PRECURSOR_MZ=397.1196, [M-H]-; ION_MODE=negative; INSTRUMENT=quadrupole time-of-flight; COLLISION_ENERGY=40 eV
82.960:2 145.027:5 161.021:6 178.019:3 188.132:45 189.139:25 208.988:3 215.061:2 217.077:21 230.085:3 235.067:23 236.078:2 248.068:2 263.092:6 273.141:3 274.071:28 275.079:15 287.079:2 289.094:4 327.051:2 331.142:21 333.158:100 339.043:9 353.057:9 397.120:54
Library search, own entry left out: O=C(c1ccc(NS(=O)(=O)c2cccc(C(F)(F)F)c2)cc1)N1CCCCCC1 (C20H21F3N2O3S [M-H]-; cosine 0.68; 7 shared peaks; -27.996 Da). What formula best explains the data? C19H21F3N2O2S. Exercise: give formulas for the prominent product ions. 353.057 C16H12F3N2O2S-; 189.139 C12H17N2-; 188.132 C12H16N2-. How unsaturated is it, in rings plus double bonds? 9. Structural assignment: CCCCN1Cc2ccc(NS(=O)(=O)c3ccccc3C(F)(F)F)cc2C1.
